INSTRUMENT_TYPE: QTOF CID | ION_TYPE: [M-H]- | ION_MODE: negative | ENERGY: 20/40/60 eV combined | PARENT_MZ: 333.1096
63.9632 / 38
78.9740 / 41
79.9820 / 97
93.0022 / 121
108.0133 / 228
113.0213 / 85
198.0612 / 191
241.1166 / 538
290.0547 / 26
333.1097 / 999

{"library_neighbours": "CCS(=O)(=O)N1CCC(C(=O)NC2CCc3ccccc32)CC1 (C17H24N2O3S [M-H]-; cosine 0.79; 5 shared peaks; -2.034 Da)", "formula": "C14H20F2N2O3S", "smiles": "CCS(=O)(=O)NCC(=O)NC(c1ccc(F)c(F)c1)C(C)C"}
